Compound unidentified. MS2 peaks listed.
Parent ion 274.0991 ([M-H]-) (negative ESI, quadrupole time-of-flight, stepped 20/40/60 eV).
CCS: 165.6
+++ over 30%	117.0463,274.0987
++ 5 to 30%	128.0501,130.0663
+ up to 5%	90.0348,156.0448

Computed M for [M-H]-: 274.0991 + 1.0073 = 275.1064
My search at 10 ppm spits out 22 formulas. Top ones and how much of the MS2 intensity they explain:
C17H13N3O +1.9 ppm, 100%
C14H14FN3O2 -2.3 ppm, 100%
C7H11F2N9O +3.3 ppm, 100%
C12H13F4N3 +6.6 ppm, 100%
C10H10FN9 +7.5 ppm, 100%
Fragment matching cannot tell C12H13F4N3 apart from C17H13N3O; the correct formula is C17H13N3O (+1.9 ppm, RDBE 13).
Can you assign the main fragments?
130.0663 C9H8N-, loss of C8H4N2O
128.0501 C9H6N-, loss of C8H6N2O
117.0463 C7H5N2-, loss of C10H7NO
Compound: N-(4-cyanophenyl)-2-(1H-indol-3-yl)acetamide. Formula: C17H13N3O. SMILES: N#Cc1ccc(NC(=O)Cc2c[nH]c3ccccc23)cc1.
